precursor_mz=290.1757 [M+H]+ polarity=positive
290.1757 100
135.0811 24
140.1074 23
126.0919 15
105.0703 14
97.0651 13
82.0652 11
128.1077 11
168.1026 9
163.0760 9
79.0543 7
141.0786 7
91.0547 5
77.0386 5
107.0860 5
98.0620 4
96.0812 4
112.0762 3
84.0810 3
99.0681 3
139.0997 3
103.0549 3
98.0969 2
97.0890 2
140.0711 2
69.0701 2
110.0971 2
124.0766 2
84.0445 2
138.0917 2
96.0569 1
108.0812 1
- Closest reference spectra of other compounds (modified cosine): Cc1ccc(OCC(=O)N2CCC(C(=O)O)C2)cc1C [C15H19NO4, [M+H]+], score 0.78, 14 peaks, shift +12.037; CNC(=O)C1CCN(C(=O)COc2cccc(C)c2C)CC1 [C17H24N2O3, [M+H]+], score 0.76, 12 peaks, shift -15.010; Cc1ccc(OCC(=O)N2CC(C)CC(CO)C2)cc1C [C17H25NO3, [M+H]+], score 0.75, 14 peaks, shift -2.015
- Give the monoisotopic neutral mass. 289.1678
- Give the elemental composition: C17H23NO3
- Which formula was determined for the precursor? C17H24NO3+
- Structure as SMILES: Cc1cc(C)cc(OCC(=O)N2CCC3(CCOC3)C2)c1
- MS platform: Bruker timsTOF Pro 2
- Energy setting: stepped 20/40/60 eV
- Collision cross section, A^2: 177.7
